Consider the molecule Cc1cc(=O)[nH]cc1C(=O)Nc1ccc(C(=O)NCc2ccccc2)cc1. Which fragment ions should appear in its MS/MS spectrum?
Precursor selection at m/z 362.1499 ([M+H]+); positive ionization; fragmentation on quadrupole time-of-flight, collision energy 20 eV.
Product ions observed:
m/z 91.0547[62] <C7H7+> | 120.0452[256] <C7H6NO+> | 255.0769[999] <C14H11N2O3+> | 362.1512[85] <C21H20N3O3+>.
CCS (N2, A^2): 199.3
